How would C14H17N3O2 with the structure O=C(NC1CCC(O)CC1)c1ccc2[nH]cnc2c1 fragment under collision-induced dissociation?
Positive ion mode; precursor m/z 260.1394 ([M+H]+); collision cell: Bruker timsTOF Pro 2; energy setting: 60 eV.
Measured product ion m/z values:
strong (>30%): 119.061 [C7H7N2+] 117.045 [C7H5N2+] 92.050 [C6H6N+]
medium (5-30%): 162.067 [C8H8N3O+] 144.056 [C8H6N3+] 90.034
